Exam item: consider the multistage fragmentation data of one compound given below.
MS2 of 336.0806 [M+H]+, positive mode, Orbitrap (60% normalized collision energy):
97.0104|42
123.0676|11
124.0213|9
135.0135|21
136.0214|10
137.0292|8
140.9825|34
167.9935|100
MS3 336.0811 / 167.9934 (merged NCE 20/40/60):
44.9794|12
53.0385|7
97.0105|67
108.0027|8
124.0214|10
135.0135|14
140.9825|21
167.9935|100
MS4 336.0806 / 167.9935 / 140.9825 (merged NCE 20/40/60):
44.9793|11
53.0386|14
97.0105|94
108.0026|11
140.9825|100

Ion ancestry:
C11H14N9S2+, minus C4H8N8 gives C7H6NS2+, minus CHN gives C6H5S2+
Q: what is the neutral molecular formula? C11H13N9S2. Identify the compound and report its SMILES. Cn1nnnc1SCc1cccc(CSc2nnnn2C)n1.
